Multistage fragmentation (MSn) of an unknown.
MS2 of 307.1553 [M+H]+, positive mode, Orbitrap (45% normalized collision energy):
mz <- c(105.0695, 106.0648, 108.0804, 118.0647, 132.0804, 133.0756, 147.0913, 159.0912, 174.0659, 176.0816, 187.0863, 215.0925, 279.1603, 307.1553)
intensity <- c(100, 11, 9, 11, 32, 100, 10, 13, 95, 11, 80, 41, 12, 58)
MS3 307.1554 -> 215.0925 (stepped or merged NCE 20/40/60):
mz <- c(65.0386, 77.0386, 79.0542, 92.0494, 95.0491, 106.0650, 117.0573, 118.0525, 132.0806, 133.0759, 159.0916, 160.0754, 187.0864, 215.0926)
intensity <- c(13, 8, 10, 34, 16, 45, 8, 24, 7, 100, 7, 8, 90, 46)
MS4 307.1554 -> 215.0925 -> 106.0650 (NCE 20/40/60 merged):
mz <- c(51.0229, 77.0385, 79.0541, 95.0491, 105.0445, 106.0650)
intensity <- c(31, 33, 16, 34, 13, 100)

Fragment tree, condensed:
C18H19N4O+ -(C7H8)-> C11H11N4O+ -(C4H3N3O)-> C7H8N+
{"formula": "C18H18N4O", "smiles": "Cc1ccc(Cc2n[nH]c(N(C)c3ccccc3)nc2=O)cc1"}
